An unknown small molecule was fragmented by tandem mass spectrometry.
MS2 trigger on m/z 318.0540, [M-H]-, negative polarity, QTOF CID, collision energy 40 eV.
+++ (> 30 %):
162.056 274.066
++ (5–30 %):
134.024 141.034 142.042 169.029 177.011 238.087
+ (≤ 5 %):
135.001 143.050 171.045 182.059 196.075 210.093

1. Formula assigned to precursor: C16H13ClNO4-
2. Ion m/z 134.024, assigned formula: C7H4NO2-
3. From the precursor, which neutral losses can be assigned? CO2 (carbon dioxide) to 274.066
4. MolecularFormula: C16H14ClNO4
5. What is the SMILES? O=C(O)C1CCCN1C(=O)c1ccc(-c2ccccc2Cl)o1
